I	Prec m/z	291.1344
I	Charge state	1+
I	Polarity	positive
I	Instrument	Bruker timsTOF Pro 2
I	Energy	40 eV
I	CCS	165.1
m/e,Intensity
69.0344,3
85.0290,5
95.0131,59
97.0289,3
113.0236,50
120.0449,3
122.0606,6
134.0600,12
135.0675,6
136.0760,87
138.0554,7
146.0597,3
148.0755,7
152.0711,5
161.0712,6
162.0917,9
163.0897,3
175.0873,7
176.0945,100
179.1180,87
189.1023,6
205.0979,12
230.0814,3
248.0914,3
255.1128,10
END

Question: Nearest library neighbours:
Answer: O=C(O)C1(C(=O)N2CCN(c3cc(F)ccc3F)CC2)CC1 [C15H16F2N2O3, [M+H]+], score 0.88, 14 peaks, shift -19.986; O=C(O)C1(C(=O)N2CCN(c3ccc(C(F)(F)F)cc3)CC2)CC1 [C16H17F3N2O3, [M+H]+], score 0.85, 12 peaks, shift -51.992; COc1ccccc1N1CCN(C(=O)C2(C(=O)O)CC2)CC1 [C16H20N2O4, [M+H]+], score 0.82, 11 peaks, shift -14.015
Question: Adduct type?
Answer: [M+H]+
Question: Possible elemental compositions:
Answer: C15H18N2O4 (+1.6 ppm), C13H20F2N2OS (+2.4 ppm), C6H17F3N8S (+7.7 ppm); 27 CHNOPSFCl formulas within 10 ppm
Question: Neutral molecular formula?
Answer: C15H18N2O4
Question: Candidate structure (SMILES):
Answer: O=C(O)C1(C(=O)N2CCN(c3cccc(O)c3)CC2)CC1
